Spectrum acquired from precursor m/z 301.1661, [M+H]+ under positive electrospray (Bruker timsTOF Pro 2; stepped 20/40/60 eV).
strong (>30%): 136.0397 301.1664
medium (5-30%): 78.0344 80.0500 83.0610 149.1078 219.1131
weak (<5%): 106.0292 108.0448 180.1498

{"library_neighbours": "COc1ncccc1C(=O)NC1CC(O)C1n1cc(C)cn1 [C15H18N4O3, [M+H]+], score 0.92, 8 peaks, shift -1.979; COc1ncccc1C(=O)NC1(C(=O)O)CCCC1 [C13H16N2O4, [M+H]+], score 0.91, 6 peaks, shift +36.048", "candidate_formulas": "C16H20N4O2 (+0.7 ppm), C13H24ClF3N2 (+2.7 ppm), C11H20F4N4O (+5.0 ppm), C9H17FN10O (+5.8 ppm), C10H22F2N4O4 (-7.0 ppm); 27 CHNOPSFCl formulas within 10 ppm", "formula": "C16H20N4O2", "fragments": "219.1131 C12H15N2O2+, 149.1078 C9H13N2+, 136.0397 C7H6NO2+, 83.0610 C4H7N2+, 78.0344 C5H4N+", "name": "2-methoxy-3-[2-(1-methyl-1H-pyrazol-5-yl)piperidine-1-carbonyl]pyridine", "smiles": "COc1ncccc1C(=O)N1CCCCC1c1ccnn1C"}
